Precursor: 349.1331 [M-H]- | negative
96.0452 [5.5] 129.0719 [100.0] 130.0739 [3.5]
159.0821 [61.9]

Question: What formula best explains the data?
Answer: C18H23ClN2O3
Question: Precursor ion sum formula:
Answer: C18H22ClN2O3-
Question: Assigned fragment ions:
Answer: 159.0821 C11H11O-; 129.0719 C10H9-; 96.0452 C5H6NO-
Question: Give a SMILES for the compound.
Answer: O=C1CCCC(C(=O)NCC2(c3ccc(Cl)cc3)CCOCC2)N1
Question: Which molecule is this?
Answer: (2R)-N-{[4-(4-chlorophenyl)oxan-4-yl]methyl}-6-oxopiperidine-2-carboxamide
Question: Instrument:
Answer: Bruker timsTOF Pro 2
Question: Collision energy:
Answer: 60 eV
Question: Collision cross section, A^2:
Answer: 185.6
